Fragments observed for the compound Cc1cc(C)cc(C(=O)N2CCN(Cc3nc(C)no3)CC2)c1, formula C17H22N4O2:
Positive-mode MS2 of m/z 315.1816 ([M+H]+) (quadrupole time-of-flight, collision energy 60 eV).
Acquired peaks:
77.039 30
79.055 36
103.055 26
105.071 100
133.066 21
Ion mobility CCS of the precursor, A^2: 182.1
